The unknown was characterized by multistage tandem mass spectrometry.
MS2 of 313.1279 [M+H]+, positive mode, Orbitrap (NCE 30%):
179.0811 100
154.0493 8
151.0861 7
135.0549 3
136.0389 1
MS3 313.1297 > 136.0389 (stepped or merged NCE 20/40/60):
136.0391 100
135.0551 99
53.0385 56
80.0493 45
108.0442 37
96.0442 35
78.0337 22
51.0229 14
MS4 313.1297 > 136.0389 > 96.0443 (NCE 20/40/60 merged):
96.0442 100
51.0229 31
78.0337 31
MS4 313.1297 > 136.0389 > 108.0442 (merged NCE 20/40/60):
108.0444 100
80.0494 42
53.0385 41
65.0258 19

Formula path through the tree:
C16H17N4O3+ -(C9H11N3O)-> C7H6NO2+ -(C2O)-> C5H6NO+
C16H17N4O3+ -(C9H11N3O)-> C7H6NO2+ -(CO)-> C6H6NO+
Identify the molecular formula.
C16H16N4O3
Putative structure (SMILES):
Cn1cccc(C(=O)NCCn2cc(-c3ccco3)cn2)c1=O
